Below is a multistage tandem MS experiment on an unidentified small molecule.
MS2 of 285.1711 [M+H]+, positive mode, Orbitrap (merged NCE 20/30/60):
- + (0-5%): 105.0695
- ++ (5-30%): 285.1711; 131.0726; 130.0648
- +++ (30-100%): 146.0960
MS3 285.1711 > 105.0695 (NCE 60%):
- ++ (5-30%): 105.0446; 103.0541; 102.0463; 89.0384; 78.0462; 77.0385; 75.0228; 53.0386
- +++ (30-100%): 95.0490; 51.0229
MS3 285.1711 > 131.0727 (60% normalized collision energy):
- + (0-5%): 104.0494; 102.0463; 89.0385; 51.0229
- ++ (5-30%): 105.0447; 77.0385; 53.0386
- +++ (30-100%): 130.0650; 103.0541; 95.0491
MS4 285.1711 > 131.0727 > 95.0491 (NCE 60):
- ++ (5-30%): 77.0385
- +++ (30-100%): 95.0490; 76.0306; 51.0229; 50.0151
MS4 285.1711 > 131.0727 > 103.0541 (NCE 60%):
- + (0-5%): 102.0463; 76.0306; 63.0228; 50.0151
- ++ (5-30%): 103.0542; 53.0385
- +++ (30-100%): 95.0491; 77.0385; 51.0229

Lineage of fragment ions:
C16H21N4O+ -(C8H12N4O)-> C8H9+
C16H21N4O+ -(C7H12N3O)-> C9H9N+ -(CH2N)-> C8H7+
Molecular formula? C16H20N4O. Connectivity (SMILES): Cc1ccc2c(c1)N(Cc1nnc3n1CCOCC3)CC2.
